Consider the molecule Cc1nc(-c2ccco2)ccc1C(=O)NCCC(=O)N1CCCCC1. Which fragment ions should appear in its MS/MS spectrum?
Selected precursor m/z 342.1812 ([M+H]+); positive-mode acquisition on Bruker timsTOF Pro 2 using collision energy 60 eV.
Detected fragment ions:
[77.0388,0.16] = C6H5+,[86.0962,0.03] = C5H12N+,[103.0550,0.75],[116.0500,0.03] = C8H6N+,[128.0501,0.05] = C9H6N+,[129.0574,0.03] = C9H7N+,[130.0301,0.02] = C8H4NO+,[130.0660,0.66] = C9H8N+,[131.0500,0.24],[140.0507,0.12] = C10H6N+,[157.0527,0.03] = C10H7NO+,[158.0609,1.00] = C10H8NO+,[186.0556,0.45] = C11H8NO2+
CCS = 191.3
